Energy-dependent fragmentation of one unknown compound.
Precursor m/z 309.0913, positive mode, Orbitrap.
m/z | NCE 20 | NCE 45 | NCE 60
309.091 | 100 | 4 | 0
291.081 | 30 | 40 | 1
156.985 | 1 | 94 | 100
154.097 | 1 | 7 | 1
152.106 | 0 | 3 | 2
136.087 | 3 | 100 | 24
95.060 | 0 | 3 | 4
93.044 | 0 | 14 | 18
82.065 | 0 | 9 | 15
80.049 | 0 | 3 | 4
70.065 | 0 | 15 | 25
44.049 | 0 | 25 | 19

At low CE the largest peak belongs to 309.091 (C14H15ClFN4O+); by high CE, 156.985 (C7H3ClFO+) is largest.
Q: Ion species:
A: [M+H]+
Q: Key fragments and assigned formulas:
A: 291.081 C14H13ClFN4+, 156.985 C7H3ClFO+, 136.087 C7H10N3+, 93.044 C5H5N2+, 44.049 C2H6N+
Q: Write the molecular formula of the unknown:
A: C14H14ClFN4O
Q: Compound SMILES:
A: CN(C)c1ccnc(CNC(=O)c2c(F)cccc2Cl)n1
